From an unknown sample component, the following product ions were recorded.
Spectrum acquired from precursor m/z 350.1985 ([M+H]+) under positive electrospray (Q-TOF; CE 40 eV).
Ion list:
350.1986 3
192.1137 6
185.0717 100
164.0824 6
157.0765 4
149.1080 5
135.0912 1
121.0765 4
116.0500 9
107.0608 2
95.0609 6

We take [M+H]+, so the intact neutral weighs 350.1985 - 1.0073 = 349.1912 Da.
At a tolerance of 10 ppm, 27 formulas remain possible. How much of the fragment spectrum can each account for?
C17H24FN5O2 -0.5 ppm, 99%
C18H28N3O2P -2.0 ppm, 99%
C20H23N5O +2.8 ppm, 99%
C17H27N5OS -6.9 ppm, 99%
Candidate C20H23N5O preferred (+2.8 ppm, RDBE 12); candidates such as C17H24FN5O2 achieve the same coverage only with more heteroatom kinds.
Annotated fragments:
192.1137 C10H14N3O+, loss of C10H10N2
185.0717 C11H9N2O+, loss of C9H15N3
164.0824 C8H10N3O+, loss of C12H14N2
149.1080 C9H13N2+, loss of C11H11N3O
121.0765 C7H9N2+, loss of C13H15N3O
116.0500 C8H6N+, loss of C12H18N4O
95.0609 C5H7N2+, loss of C15H17N3O
Compound: 4-(1-methyl-1H-pyrazol-5-yl)-1-(1-methyl-3-phenyl-1H-pyrazole-5-carbonyl)piperidine. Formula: C20H23N5O. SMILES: Cn1nc(-c2ccccc2)cc1C(=O)N1CCC(c2ccnn2C)CC1.
